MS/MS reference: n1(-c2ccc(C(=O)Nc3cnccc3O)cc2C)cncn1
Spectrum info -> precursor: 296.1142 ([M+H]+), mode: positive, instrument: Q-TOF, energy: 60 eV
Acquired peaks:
77.039:60 78.035:29 89.039:11 102.034:4 103.055:4 104.050:100 131.061:22 132.045:14 158.072:4 159.057:6 186.067:4
CCS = 176.5
